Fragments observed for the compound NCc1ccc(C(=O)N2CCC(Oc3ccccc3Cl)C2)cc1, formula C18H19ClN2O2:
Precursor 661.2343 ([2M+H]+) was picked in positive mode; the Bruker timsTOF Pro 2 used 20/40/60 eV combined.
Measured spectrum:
strong (>30%): 134.060 [C8H8NO+] 331.121 [C18H20ClN2O2+]
weak (<5%): 203.116 [C12H15N2O+] 203.121
CCS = 253.3
